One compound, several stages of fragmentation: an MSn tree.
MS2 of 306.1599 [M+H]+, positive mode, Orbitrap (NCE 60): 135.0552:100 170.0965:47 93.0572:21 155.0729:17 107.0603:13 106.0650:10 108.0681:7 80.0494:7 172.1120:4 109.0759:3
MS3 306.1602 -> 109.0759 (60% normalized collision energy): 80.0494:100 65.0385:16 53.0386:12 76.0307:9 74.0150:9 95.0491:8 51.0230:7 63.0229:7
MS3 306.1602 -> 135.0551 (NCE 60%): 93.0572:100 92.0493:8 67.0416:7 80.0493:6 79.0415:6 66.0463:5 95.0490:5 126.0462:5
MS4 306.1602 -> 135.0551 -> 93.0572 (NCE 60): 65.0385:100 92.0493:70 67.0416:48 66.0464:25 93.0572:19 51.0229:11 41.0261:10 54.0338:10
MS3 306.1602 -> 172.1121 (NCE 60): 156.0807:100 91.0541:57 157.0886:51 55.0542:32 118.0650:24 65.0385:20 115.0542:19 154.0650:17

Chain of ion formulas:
C19H20N3O+ -(C13H11NO)-> C6H9N2+
C19H20N3O+ -(C12H13N)-> C7H7N2O+ -(CNO)-> C6H7N+
C19H20N3O+ -(C7H6N2O)-> C12H14N+
1. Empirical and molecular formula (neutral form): C19H19N3O
2. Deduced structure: Cc1ccc(-n2cccc2CC(=O)NCc2ccncc2)cc1
3. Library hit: 2-[1-(4-METHYLPHENYL)-1H-PYRROL-2-YL]-N-[(PYRIDIN-4-YL)METHYL]ACETAMIDE
